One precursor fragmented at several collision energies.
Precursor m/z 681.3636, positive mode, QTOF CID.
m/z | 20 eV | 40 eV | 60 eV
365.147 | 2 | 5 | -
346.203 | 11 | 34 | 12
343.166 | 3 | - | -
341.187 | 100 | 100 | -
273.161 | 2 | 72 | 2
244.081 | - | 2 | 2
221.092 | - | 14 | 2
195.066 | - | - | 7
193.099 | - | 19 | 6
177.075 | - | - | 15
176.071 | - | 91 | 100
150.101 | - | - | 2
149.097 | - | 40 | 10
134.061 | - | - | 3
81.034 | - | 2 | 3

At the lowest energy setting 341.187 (C20H25N2O3+) is the base peak; at the highest, 176.071 (C10H10NO2+) is.
Adduct	[2M+H]+
Fragments	341.187 C20H25N2O3+; 273.161 C16H21N2O2+; 193.099 C10H13N2O2+; 176.071 C10H10NO2+; 149.097 C10H13O+
Formula	C20H24N2O3
Smiles	CC(=O)NCc1ccc(C(=O)N2CCC(C)CC2c2ccco2)cc1
